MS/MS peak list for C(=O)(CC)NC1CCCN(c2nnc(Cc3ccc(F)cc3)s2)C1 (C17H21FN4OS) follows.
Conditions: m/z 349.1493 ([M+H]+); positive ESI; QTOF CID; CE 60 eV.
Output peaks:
**Major (above 30% of base peak)** 109.0450 [C7H6F+]
**Moderate (5-30%)** 84.0812 [C5H10N+]; 193.0239 [C9H6FN2S+]; 222.0503 [C10H9FN3S+]; 248.0661 [C12H11FN3S+]; 276.0969 [C14H15FN3S+]
**Minor (below 5%)** 135.0489
CCS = 182.8
